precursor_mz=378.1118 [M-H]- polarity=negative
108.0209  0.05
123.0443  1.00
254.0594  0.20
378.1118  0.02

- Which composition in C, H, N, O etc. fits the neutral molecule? C17H21N3O5S
- What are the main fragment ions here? 254.0594 C10H12N3O3S-
- What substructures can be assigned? lactam, methoxy, sulfonamide, benzene ring
- Compound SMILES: N1CCCn2cc(S(=O)(=O)NCCOc3ccccc3OC)cc2C1=O
- MS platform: Orbitrap ID-X
- Which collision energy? 15% (normalized)
